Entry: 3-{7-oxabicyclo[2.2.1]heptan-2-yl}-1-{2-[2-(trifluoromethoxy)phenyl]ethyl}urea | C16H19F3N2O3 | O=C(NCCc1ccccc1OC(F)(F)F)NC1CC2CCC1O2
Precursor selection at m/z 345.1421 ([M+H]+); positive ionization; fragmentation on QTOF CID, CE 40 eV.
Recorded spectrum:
dominant (30-100%): 79.055 [C6H7+], 97.065 [C6H9O+], 114.092 [C6H12NO+]. intermediate (5-30%): 72.045 [C3H6NO+], 77.039 [C6H5+], 96.081 [C6H10N+], 103.055, 189.053 [C9H8F3O+]. minor (0-5%): 70.066 [C4H8N+], 123.061.
